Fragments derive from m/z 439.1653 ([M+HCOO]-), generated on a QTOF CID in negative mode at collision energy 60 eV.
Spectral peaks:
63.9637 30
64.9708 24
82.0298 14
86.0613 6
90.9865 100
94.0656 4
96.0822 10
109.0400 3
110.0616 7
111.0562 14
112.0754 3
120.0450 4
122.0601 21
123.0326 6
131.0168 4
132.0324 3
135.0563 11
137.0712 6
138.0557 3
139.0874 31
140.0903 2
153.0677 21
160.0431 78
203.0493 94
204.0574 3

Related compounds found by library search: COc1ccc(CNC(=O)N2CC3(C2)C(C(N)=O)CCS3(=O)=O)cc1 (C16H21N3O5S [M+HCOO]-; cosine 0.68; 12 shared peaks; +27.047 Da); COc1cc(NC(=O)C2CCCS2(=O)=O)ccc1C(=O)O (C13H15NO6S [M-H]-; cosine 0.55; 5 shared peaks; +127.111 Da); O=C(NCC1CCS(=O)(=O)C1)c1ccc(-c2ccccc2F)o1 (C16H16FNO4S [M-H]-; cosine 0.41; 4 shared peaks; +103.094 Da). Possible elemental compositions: C15H30ClF3N2O2S (+0.6 ppm), C18H26N4O4S (-1.0 ppm), C12H29Cl2FN6O3 (+2.2 ppm), C18H23FN4O5 (+4.7 ppm); 109 CHNOPSFCl formulas within 10 ppm. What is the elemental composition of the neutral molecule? C18H26N4O4S. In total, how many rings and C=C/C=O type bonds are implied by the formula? 8. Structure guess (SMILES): CC(C)(C)c1ccncc1CNC(=O)N1CC2(C1)C(C(N)=O)CCS2(=O)=O.
